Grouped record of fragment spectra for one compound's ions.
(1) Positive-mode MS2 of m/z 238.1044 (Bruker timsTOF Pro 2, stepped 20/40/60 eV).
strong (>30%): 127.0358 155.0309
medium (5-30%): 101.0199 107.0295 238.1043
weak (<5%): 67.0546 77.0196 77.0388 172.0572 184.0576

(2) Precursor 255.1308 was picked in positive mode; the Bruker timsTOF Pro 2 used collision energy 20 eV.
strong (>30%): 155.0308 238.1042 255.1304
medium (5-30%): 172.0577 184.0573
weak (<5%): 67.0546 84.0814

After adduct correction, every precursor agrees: 254.1237 from 238.1044 as [M+H-NH3]+; 254.1235 from 255.1308 as [M+H]+.
1. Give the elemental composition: C13H16F2N2O
2. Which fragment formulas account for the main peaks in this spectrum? from the [M+H-NH3]+ precursor, 184.0576 C9H8F2NO+; 155.0309 C8H5F2O+; 127.0358 C7H5F2+; 107.0295 C7H4F+; 67.0546 C5H7+
3. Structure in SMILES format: Cc1cc(F)c(C(=O)NCC2CC(N)C2)cc1F
